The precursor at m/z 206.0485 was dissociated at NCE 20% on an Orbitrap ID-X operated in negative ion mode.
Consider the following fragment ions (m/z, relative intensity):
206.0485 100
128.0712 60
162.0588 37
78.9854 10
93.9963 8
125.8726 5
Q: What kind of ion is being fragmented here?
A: [M-H]-
Q: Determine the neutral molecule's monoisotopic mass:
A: 207.0565
Q: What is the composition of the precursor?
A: C7H12NO4S-
Q: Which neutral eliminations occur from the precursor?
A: CO2 (carbon dioxide) to 162.0588
Q: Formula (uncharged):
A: C7H13NO4S
Q: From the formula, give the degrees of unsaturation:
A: 2
Q: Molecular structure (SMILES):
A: S(C)(=O)(=O)N1CCC(C(=O)O)CC1
